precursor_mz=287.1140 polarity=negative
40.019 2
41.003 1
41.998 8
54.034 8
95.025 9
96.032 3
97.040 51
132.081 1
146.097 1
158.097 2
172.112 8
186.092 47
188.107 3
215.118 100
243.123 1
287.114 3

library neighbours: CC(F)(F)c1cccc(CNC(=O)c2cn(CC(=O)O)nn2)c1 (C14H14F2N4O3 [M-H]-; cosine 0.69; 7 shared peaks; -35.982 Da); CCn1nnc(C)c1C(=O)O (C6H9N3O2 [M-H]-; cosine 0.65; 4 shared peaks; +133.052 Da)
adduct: [M-H]-
candidate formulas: C14H16N4O3 (-3.3 ppm), C13H24Cl2F2 (-3.6 ppm), C8H21ClN4O5 (+4.3 ppm); 15 CHNOPSFCl formulas within 5 ppm
formula: C14H16N4O3
groups: carboxylic acid; amide; benzene ring
smiles: C(NC(=O)c1cn(CC(=O)O)nn1)c1c(C)cccc1C
instrument: Orbitrap ID-X
collision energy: NCE 20
